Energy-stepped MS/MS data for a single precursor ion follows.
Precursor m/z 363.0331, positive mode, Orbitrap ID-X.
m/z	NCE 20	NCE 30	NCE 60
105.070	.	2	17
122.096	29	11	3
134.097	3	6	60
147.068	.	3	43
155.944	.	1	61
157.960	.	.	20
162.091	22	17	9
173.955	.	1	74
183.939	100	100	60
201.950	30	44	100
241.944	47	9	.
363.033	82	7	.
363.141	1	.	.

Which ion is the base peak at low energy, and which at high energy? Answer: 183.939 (C6H3BrNO+) and 201.950 (C6H5BrNO2+), respectively.
adduct: [M+H]+
fragments: 241.944 C8H5BrNO3+, 201.950 C6H5BrNO2+, 183.939 C6H3BrNO+, 173.955 C5H5BrNO+, 162.091 C10H12NO+, 157.960 C5H5BrN+, 155.944 C5H3BrN+, 147.068 C9H9NO+
formula: C16H15BrN2O3
smiles: Cc1cccc(N(C)C(=O)COC(=O)c2cncc(Br)c2)c1
name: [methyl(3-methylphenyl)carbamoyl]methyl 5-bromopyridine-3-carboxylate
